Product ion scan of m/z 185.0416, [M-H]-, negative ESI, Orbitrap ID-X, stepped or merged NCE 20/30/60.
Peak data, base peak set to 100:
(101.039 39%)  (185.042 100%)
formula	C9H8F2O2
name	4-(1,1-difluoroethyl)benzoic acid
smiles	CC(F)(F)c1ccc(C(=O)O)cc1
